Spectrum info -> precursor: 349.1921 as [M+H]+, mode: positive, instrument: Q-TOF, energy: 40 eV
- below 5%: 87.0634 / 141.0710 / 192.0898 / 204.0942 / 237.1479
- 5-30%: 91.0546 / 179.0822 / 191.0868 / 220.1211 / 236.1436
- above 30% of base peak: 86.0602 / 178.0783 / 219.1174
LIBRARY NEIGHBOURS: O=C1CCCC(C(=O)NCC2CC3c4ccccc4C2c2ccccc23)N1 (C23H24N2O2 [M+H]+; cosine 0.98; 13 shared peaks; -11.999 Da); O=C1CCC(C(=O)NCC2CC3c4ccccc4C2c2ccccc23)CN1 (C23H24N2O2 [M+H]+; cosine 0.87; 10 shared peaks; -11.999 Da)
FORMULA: C22H24N2O2
PRECURSOR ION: C22H25N2O2+
FRAGMENTS: 236.1436 C17H18N+; 219.1174 C17H15+; 178.0783 C14H10+; 91.0546 C7H7+; 86.0602 C4H8NO+
DIAGNOSTIC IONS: 91.0546 = benzyl/tropylium
SMILES: c1ccc2c(c1)C1CC(CNC(=O)C3COCCN3)C2c2ccccc21
